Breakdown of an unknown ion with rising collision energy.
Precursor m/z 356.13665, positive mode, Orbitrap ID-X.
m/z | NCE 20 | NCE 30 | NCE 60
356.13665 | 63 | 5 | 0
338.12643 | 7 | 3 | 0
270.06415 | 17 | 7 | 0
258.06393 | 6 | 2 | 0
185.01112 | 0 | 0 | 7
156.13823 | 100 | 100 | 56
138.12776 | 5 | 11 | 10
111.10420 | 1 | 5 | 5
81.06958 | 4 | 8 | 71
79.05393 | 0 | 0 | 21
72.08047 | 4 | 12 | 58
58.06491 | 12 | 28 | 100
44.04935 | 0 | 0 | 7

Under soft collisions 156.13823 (C9H18NO+) leads; under hard collisions 58.06491 (C3H8N+) leads.
Adduct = [M+H]+
Fragments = 270.06415 C11H13ClN3O3+, 156.13823 C9H18NO+, 138.12776 C9H16N+, 81.06958 C6H9+, 79.05393 C6H7+, 72.08047 C4H10N+, 58.06491 C3H8N+
Formula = C16H22ClN3O4
Smiles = CC(C(=O)Nc1cc([N+](=O)[O-])ccc1Cl)N(C)CC1CCCC1O
